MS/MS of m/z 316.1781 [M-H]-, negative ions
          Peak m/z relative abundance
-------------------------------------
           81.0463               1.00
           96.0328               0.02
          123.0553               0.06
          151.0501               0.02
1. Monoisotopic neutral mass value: 317.1852
2. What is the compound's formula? C16H23N5O2
3. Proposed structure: Cc1cnn(C2CCN(C(=O)Nc3c(C)noc3C(C)C)C2)c1
4. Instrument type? Bruker timsTOF Pro 2
5. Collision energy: 60 eV
6. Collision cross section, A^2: 180.2
